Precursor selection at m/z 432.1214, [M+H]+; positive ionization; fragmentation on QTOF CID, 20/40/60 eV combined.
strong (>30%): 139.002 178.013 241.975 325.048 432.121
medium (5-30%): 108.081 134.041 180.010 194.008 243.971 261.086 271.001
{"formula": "C21H22FN3O2S2", "groups": "aniline nitrogen; sulfonamide; benzene ring; piperidine; thiazole; aryl fluoride", "smiles": "Cc1ccccc1NC1CCN(S(=O)(=O)c2csc(-c3ccc(F)cc3)n2)CC1"}
